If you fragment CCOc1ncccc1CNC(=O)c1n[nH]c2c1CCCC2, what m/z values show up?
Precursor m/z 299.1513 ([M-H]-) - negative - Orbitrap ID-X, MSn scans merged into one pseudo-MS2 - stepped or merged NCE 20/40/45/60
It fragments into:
  [41.9983, 38] <CNO->
  [52.0191, 8]
  [78.0349, 2] <C5H4N->
  [93.0458, 17] <C5H5N2->
  [94.0297, 6] <C5H4NO->
  [119.0612, 14] <C7H7N2->
  [121.0770, 100] <C7H9N2->
  [164.0825, 47] <C8H10N3O->
  [253.1093, 6] <C14H13N4O->
  [271.1200, 9] <C14H15N4O2->
  [299.1516, 79] <C16H19N4O2->
